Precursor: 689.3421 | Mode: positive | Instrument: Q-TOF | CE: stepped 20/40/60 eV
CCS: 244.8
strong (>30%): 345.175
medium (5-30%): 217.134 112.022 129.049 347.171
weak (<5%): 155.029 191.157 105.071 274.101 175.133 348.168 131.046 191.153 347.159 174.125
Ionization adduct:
[2M+H]+
Identify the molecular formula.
C18H24N4OS
Can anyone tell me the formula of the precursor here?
C36H49N8O2S2+
Report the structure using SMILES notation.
CC(NC(=O)NCc1cccc(CN2CCCC2)c1)c1nccs1
Known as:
1-({3-[(pyrrolidin-1-yl)methyl]phenyl}methyl)-3-[1-(1,3-thiazol-2-yl)ethyl]urea
